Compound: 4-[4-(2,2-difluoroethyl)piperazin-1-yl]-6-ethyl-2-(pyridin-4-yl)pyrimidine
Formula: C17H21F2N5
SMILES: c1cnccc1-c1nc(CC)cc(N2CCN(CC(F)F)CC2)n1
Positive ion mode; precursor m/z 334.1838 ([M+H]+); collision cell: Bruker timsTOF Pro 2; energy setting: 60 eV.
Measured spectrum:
105.045 : 0.27
131.061 : 0.06
158.073 : 0.09
170.072 : 0.06
173.095 : 0.06
185.094 : 0.09
186.101 : 0.10
198.093 : 0.14
199.104 : 0.17
200.110 : 0.09
212.110 : 0.06
213.114 : 1.00
225.114 : 0.13
227.130 : 0.20
239.130 : 0.07
268.156 : 0.06
Collision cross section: 189.2
